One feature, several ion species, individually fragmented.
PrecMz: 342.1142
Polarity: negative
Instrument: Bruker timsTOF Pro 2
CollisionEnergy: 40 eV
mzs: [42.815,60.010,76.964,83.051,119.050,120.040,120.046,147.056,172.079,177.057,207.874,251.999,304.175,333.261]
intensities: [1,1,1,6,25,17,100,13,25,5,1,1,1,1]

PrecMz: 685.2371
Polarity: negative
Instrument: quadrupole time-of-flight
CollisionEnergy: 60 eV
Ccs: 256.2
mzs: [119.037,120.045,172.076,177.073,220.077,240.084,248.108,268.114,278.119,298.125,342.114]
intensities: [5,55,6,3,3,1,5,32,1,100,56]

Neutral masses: 343.1215 from 342.1142 as [M-H]-; 343.1222 from 685.2371 as [2M-H]-.
{"formula": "C19H18FNO4", "fragments": "from the [2M-H]- precursor, 342.114 C19H17FNO4-, 298.125 C18H17FNO2-, 268.114 C17H15FNO-, 172.076 C11H10NO-, 120.045 C7H6NO-", "smiles": "O=C(O)c1cccc(C(=O)NC2(c3cccc(F)c3)CCOCC2)c1"}
